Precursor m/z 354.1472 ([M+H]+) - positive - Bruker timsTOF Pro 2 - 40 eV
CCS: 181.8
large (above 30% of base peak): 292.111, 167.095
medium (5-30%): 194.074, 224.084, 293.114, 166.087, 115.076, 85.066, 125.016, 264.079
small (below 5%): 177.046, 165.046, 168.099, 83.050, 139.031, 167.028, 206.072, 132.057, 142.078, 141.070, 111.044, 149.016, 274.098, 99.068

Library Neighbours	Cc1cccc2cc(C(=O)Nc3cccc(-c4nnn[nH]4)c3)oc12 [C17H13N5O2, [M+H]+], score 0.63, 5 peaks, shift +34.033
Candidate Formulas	C9H17F6N7O (+0.1 ppm), C17H16FN7O (-0.3 ppm), C18H24ClNO4 (+1.5 ppm), C16H26ClF2NOS (+2.1 ppm), C13H22ClF2N5O2 (-8.7 ppm); 63 CHNOPSFCl formulas within 10 ppm
Formula	C18H24ClNO4
Fragments	292.111 C16H19ClNO2+; 224.084 C12H15ClNO+; 194.074 C11H13ClN+; 167.095 C9H13NO2+; 166.087 C9H12NO2+; 125.016 C7H6Cl+; 115.076 C6H11O2+; 85.066 C5H9O+
Rdbe	7
Smiles	COC1(C(=O)N2CCC(O)(Cc3cccc(Cl)c3)C2)CCOCC1
Name	3-[(3-chlorophenyl)methyl]-1-(4-methoxyoxane-4-carbonyl)pyrrolidin-3-ol
